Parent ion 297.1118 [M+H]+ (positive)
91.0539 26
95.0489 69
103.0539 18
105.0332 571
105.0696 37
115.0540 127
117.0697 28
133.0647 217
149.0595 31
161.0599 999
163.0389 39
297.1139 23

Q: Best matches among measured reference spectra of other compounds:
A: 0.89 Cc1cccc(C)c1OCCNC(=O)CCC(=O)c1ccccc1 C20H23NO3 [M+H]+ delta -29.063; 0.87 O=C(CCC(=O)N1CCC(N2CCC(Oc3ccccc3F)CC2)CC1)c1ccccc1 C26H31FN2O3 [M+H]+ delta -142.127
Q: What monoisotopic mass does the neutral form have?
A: 296.1049
Q: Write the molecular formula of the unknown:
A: C18H16O4
Q: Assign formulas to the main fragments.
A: 161.0599 C10H9O2+; 133.0647 C9H9O+; 105.0332 C7H5O+
Q: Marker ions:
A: 105.0332 = benzoyl
Q: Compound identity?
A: Dalosirvat
Q: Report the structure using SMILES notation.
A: O=C(CCC(=O)c1ccc2c(c1)OCCO2)c1ccccc1
Q: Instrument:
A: Orbitrap ID-X
Q: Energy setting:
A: merged NCE 20/30/60
